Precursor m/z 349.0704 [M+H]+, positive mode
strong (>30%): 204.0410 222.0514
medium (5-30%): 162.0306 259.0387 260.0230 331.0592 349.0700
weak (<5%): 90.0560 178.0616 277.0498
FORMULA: C15H13ClN4O4
PRECURSOR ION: C15H14ClN4O4+
NEUTRAL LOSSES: H2O (water) to 331.0592
GROUPS: carboxylic acid; amide; benzene ring; aryl chloride
SMILES: O=C(O)CCNC(=O)c1nccnc1C(=O)Nc1ccc(Cl)cc1
INSTRUMENT: Bruker timsTOF Pro 2
COLLISION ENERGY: 20 eV
CCS: 181.6
